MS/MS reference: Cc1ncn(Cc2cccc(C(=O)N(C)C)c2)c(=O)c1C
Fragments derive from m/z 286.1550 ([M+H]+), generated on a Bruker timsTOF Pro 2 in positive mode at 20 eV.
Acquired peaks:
286.156 39 C16H20N3O2+
241.098 42 C14H13N2O2+
162.092 100 C10H12NO+
119.050 75 C8H7O+
91.055 3 C7H7+
